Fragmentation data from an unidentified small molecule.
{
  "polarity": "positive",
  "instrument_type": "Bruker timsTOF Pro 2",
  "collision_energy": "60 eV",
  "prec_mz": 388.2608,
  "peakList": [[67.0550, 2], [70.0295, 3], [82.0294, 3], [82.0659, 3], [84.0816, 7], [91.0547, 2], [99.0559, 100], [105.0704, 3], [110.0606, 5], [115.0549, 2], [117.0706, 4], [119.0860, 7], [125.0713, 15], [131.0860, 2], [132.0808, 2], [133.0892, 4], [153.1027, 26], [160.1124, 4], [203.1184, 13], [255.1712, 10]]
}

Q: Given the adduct [M+H]+, what is the neutral mass? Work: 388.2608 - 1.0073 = 387.2535 Da.
Mass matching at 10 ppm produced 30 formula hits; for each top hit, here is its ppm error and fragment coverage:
C15H33N9OS +1.7 ppm, 93%
C22H33N3O3 +3.4 ppm, 100%
C16H34N7O2P +6.1 ppm, 93%
C15H30FN9O2 +7.4 ppm, 93%
Looks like C22H33N3O3 is the answer: fragments fit, +3.4 ppm, RDBE 8.
The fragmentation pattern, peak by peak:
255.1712 C13H23N2O3+, loss of C9H11N
203.1184 C12H15N2O+, loss of C10H19NO2
153.1027 C8H13N2O+, loss of C14H21NO2
125.0713 C6H9N2O+, loss of C16H25NO2
99.0559 C4H7N2O+, loss of C18H27NO2
Substructures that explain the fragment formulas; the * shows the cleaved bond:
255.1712 *CCNC(=O)N1CCC(OCC2CCCO2)CC1
203.1184 *C(=O)NCCN1CCc2ccccc2C1
153.1027 *CCNC(=O)N1CCC(*)CC1
125.0713 *NC(=O)N1CCC(*)CC1
Annotation: O=C(NCCN1CCc2ccccc2C1)N1CCC(OCC2CCCO2)CC1, C22H33N3O3
